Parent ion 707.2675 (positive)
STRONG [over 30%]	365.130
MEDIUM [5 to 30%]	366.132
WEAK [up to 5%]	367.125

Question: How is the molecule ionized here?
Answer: [2M+Na]+
Question: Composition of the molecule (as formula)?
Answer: C19H22N2O2S
Question: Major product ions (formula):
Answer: 365.130 C19H22N2NaO2S+
Question: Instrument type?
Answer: Bruker timsTOF Pro 2
Question: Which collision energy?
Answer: 20 eV
Question: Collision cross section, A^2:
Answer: 244.1
